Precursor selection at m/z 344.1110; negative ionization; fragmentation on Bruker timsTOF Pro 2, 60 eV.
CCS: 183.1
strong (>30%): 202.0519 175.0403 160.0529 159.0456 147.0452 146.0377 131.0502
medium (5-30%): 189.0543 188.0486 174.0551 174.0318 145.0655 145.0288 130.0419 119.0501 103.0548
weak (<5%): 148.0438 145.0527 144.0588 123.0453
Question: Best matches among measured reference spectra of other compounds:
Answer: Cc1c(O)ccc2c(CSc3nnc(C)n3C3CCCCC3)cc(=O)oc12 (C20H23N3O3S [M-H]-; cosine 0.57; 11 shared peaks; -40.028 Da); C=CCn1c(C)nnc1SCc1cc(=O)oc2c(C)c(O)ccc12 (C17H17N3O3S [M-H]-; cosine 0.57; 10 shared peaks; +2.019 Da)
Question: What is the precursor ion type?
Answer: [M-H]-
Question: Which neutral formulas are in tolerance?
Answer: C14H15N7O4 (-0.8 ppm), C19H17F2NO3 (+1.8 ppm), C13H28ClNO3S2 (-4.7 ppm), C12H14F3N7O2 (+6.3 ppm), C10H23N3O8S (-6.7 ppm); 68 CHNOPSFCl formulas within 10 ppm
Question: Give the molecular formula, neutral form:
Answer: C19H17F2NO3
Question: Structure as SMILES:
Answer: Cc1c(O)ccc2c(CNC(C)c3ccc(F)c(F)c3)cc(=O)oc12
Question: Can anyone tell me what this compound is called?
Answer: 4-({[1-(3,4-difluorophenyl)ethyl]amino}methyl)-7-hydroxy-8-methyl-2H-chromen-2-one
